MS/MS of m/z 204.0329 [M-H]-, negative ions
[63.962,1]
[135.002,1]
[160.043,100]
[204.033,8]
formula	C7H11NO4S
fragments	160.043 C6H10NO2S-
instrument	Orbitrap ID-X
collision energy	NCE 15
